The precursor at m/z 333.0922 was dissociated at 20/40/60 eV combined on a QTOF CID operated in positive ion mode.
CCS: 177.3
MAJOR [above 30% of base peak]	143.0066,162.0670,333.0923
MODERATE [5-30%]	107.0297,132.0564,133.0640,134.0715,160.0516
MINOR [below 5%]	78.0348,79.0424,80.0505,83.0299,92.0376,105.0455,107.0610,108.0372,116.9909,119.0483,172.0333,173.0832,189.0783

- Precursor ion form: [M+H]+
- Best-fit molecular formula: C16H14ClFN4O
- Elucidated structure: CN(Cc1ccc(Cl)c(F)c1)C(=O)c1cnc2c(cnn2C)c1
